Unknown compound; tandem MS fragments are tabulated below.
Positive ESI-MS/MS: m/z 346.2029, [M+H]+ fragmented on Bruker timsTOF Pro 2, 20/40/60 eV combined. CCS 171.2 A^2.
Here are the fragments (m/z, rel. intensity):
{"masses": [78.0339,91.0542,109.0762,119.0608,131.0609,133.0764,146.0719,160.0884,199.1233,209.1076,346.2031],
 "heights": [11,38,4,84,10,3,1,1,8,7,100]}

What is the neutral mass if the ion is [M+H]+? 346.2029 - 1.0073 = 345.1956 Da.
Entry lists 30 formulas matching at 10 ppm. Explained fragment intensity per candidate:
C21H23N5 +0.8 ppm, 99%
C18H24FN5O -2.5 ppm, 100%
C20H28ClN3 -4.5 ppm, 95%
C14H28N5O3P +7.7 ppm, 91%
C18H27N5S -9.0 ppm, 99%
Coverage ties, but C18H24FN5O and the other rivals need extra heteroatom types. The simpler C21H23N5 is right (+0.8 ppm; RDBE 13).
Assigned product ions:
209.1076 C14H13N2+, loss of C7H11N3
199.1233 C13H15N2+, loss of C8H9N3
131.0609 C8H7N2+, loss of C13H17N3
119.0608 C7H7N2+, loss of C14H17N3
109.0762 C6H9N2+, loss of C15H15N3
91.0542 C7H7+, loss of C14H17N5; benzyl/tropylium
78.0339 C5H4N+, loss of C16H20N4
Our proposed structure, Cc1nn(Cc2ccccc2)c(C)c1CNCc1cnc2ccccn12, matches the formula C21H23N5.
